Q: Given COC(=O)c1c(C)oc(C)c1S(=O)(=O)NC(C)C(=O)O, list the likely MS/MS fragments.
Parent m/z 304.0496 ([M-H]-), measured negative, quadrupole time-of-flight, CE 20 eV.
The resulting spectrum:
strong (>30%): 304.0493 [C11H14NO7S-] 232.0286 [C8H10NO5S-] 228.0336 [C9H10NO4S-] 200.0021 [C7H6NO4S-] 153.0560 [C8H9O3-] 88.0405 [C3H6NO2-]
medium (5-30%): 244.0285 [C9H10NO5S-] 217.0176 [C8H9O5S-]
weak (<5%): 272.0219 [C10H10NO6S-] 200.0394 [C8H10NO3S-] 164.0711 79.9810 [H2NO2S-] 79.0190 63.9629 [O2S-]
